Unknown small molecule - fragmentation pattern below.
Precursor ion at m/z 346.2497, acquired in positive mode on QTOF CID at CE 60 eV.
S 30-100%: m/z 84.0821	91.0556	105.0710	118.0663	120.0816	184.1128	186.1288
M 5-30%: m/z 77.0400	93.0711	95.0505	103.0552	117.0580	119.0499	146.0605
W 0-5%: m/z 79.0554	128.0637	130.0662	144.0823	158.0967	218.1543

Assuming [M+H]+, what neutral mass results? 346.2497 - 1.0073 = 345.2424 Da.
How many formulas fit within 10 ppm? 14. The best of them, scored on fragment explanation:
C20H31N3O2 +2.3 ppm, 100%
C13H28FN9O +6.8 ppm, 61%
C15H29F2N7 -8.2 ppm, 87%
C25H31N -9.3 ppm, 93%
Note: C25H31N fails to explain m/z 119.0499, but C20H31N3O2 accounts for it as C8H7O+.
Final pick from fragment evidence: C20H31N3O2, at +2.3 ppm, RDBE 7.
Product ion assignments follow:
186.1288 C13H16N+, loss of C7H16N2O2
184.1128 C13H14N+, loss of C7H18N2O2
120.0816 C8H10N+, loss of C12H22N2O2
118.0663 C8H8N+, loss of C12H24N2O2
105.0710 C8H9+, loss of C12H23N3O2
91.0556 C7H7+, loss of C13H25N3O2; benzyl/tropylium
84.0821 C5H10N+, loss of C15H22N2O2
Structural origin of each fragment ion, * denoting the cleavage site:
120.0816 *Cc1ccccc1CN*
118.0663 *Cc1ccccc1CN*
105.0710 *Cc1ccccc1C*
84.0821 *C1(N)CCCC1
Final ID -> CC1CN(Cc2ccccc2CNC(=O)C2(N)CCCC2)CC(C)O1 | C20H31N3O2
